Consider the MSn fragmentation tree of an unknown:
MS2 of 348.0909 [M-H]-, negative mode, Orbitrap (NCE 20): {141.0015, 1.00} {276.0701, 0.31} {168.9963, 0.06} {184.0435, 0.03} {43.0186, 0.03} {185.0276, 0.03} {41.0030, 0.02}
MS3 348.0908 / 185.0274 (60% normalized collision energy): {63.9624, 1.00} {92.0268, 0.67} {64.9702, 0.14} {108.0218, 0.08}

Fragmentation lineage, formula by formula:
C17H18NO5S-, minus C9H9NO2 gives C8H9O3S-
- Deduce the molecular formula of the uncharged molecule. C17H19NO5S
- SMILES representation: CCOc1ccc(S(=O)(=O)N(C)Cc2ccccc2)cc1C(=O)O
